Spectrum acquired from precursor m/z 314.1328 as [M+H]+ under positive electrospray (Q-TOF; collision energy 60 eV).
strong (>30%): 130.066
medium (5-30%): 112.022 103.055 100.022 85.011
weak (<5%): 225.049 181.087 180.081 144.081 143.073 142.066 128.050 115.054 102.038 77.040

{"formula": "C17H19N3OS", "smiles": "Cc1ncsc1CN(C)C(=O)CCc1c[nH]c2ccccc12"}
